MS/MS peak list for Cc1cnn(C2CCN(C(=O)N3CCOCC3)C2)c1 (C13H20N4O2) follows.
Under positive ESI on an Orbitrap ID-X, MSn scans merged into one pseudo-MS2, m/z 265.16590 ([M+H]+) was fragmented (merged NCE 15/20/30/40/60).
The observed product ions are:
Major [>30%]: m/z 178.09750 [C9H12N3O+]; 265.16579 [C13H21N4O2+]
Moderate [5-30%]: m/z 41.03856 [C3H5+]; 42.03377 [C2H4N+]; 53.03853 [C4H5+]; 68.04936 [C4H6N+]; 70.02852 [C3H4NO+]; 83.06024 [C4H7N2+]; 95.06027 [C5H7N2+]; 96.04429 [C5H6NO+]; 114.05486 [C5H8NO2+]; 135.09160 [C8H11N2+]
Minor [<5%]: m/z 69.03337 [C4H5O+]; 80.04937 [C5H6N+]; 93.05719 [C6H7N+]; 94.06501 [C6H8N+]; 108.08069 [C7H10N+]; 120.06810 [C7H8N2+]
